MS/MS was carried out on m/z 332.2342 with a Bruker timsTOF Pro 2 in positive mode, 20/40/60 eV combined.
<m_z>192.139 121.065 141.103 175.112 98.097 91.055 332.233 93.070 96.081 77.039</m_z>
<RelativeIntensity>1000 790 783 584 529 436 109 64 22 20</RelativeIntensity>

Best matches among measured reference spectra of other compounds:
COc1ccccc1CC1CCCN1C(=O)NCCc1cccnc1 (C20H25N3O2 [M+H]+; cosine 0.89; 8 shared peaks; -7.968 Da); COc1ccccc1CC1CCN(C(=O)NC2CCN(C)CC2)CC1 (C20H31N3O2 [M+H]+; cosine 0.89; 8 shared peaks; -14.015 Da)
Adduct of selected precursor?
[M+H]+
Which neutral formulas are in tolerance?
C19H29N3O2 (+2.9 ppm), C14H29F4N3O (+6.8 ppm), C12H26FN9O (+7.5 ppm), C16H30F5N (-8.8 ppm); 13 CHNOPSFCl formulas within 10 ppm
Neutral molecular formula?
C19H29N3O2
Which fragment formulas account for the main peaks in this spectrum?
192.139 C12H18NO+, 175.112 C12H15O+, 141.103 C7H13N2O+, 121.065 C8H9O+, 98.097 C6H12N+, 93.070 C7H9+, 91.055 C7H7+
From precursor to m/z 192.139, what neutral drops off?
C7H12N2O
Resolved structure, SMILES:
COc1ccccc1C1(CNC(=O)NCC2CCNCC2)CCC1
